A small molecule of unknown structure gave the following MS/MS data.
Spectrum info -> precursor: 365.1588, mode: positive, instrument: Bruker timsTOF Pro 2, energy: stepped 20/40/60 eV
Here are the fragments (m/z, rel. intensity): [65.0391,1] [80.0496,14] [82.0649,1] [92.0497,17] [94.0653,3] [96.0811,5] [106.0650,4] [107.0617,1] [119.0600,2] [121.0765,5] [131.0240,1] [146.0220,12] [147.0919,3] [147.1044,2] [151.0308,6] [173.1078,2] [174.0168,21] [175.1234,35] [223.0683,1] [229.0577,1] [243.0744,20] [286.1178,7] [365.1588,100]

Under [M+H]+, neutral M equals 365.1588 - 1.0073 = 364.1515 Da.
82 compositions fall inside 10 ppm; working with C18H19F3N4O (+1.2 ppm; RDBE 10).
Assign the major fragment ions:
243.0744 C11H10F3N2O+, loss of C7H10N2
175.1234 C11H15N2+, loss of C7H5F3N2O
174.0168 C7H3F3NO+, loss of C11H17N3
92.0497 C6H6N+, loss of C12H14F3N3O
80.0496 C5H6N+, loss of C13H14F3N3O
Answer: N-{1-[(pyridin-4-yl)methyl]piperidin-4-yl}-2-(trifluoromethyl)pyridine-3-carboxamide; C18H19F3N4O; O=C(NC1CCN(Cc2ccncc2)CC1)c1cccnc1C(F)(F)F
